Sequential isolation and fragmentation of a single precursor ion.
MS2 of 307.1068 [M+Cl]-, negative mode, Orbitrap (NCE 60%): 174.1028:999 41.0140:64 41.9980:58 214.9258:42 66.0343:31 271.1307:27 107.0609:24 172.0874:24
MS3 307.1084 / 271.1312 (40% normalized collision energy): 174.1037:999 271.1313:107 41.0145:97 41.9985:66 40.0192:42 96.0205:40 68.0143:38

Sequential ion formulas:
C13H16ClN6O-, minus ClH gives C13H15N6O-
formula: C13H16N6O
smiles: O=c1[nH]nc(CNc2nc(C3CC3)nc3c2CCC3)[nH]1
